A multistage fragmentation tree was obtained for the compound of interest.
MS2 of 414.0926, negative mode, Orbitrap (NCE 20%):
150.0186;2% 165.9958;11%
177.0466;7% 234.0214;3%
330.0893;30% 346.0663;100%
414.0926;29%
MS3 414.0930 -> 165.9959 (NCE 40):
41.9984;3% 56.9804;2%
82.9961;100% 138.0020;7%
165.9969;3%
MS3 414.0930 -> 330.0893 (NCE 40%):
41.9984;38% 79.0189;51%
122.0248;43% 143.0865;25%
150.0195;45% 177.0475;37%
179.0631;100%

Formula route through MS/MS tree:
C22H21ClNO3S- -(C15H17ClO)-> C7H4NO2S-
C22H21ClNO3S- -(C4H4S)-> C18H17ClNO3-
Q: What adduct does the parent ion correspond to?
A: [M-H]-
Q: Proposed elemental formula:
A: C22H22ClNO3S
Q: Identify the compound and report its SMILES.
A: O=C(NCC(O)(c1ccsc1)c1ccco1)C1(c2ccc(Cl)cc2)CCCC1
